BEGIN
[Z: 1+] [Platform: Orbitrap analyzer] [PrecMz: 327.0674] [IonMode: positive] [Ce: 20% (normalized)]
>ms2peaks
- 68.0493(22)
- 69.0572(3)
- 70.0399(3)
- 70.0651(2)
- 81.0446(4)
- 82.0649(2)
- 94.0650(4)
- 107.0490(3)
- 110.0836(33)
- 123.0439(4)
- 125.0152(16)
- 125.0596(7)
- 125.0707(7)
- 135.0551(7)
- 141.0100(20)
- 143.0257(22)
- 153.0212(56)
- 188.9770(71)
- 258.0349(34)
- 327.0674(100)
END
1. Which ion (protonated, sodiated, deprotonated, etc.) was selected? [M+H]+
2. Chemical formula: C13H15ClN4O2S
3. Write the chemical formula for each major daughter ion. 258.0349 C11H13ClNO2S+, 188.9770 C7H6ClO2S+, 68.0493 C4H6N+
4. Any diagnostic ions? 125.0152 = chlorobenzyl
5. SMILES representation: Cc1ccc(Cl)cc1S(=O)(=O)N1CCC(n2ccnn2)C1
